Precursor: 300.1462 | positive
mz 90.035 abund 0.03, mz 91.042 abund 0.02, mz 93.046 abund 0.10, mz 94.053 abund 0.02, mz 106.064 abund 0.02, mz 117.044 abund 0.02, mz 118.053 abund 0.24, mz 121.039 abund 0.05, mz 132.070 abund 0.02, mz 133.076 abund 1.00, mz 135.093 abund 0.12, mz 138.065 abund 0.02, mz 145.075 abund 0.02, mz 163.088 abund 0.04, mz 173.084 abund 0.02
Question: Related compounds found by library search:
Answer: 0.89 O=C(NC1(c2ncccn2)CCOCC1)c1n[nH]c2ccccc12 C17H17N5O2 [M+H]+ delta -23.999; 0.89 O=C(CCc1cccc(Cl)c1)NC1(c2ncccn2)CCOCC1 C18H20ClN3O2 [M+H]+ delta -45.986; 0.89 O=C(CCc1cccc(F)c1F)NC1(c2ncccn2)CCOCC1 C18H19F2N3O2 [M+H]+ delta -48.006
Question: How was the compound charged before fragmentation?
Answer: [M+H]+
Question: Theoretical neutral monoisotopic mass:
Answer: 299.1382
Question: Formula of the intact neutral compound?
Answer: C15H17N5O2
Question: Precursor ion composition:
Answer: C15H18N5O2+
Question: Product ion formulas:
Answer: 135.093 C8H11N2+; 133.076 C8H9N2+; 118.053 C7H6N2+
Question: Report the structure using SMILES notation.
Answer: Cc1cnc(C(=O)NC2(c3ncccn3)CCOCC2)cn1
Question: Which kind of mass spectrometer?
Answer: Bruker timsTOF Pro 2
Question: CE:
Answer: 40 eV
Question: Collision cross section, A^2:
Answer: 169.2
